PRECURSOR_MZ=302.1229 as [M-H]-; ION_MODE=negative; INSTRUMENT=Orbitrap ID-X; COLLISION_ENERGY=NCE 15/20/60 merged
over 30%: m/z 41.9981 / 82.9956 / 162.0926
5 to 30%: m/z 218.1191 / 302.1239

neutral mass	303.1293
formula	C17H21NO2S
rdbe	8
smiles	CCC(C(=O)NCCC(O)c1cccs1)c1ccccc1
